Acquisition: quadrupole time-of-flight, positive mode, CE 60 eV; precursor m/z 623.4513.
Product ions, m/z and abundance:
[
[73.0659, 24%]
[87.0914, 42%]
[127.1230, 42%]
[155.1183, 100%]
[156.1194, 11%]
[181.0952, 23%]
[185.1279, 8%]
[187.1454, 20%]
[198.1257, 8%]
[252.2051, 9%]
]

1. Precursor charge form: [2M+H]+
2. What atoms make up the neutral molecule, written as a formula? C16H29N3O3
3. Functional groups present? amide, methoxy, urea, piperazine
4. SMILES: COC(C)(C)C(=O)N1CCN(C(=O)NC2CCCCC2)CC1
5. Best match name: N-cyclohexyl-4-(2-methoxy-2-methylpropanoyl)piperazine-1-carboxamide
